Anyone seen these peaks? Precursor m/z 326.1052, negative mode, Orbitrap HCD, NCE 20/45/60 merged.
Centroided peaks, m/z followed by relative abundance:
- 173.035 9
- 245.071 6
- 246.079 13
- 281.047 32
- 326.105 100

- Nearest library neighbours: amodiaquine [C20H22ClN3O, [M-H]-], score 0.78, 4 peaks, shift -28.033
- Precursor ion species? [M-H]-
- Candidate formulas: C16H14FN5O2 (-2.1 ppm), C10H22ClN5O3S (-2.2 ppm), C11H23ClN3O4P (+3.1 ppm), C18H18ClN3O (-4.2 ppm); 25 CHNOPSFCl formulas within 5 ppm
- MolecularFormula: C18H18ClN3O
- Identify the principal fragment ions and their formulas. 281.047 C16H10ClN2O-, 245.071 C16H9N2O-
- What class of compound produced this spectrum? Organoheterocyclic compounds > Quinolines and derivatives > Aminoquinolines and derivatives
- Proposed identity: desethylamodiaquine
- Tentative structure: CCNCc1cc(Nc2ccnc3cc(Cl)ccc23)ccc1O
